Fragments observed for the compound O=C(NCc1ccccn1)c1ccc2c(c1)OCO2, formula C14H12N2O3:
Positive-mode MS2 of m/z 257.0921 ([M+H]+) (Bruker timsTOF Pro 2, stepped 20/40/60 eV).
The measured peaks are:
LARGE, >30% | 149.0242 [C8H5O3+]
MEDIUM, 5-30% | 121.0290 [C7H5O2+]; 239.0824 [C14H11N2O2+]; 257.0931 [C14H13N2O3+]
Ion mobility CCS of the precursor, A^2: 155.6
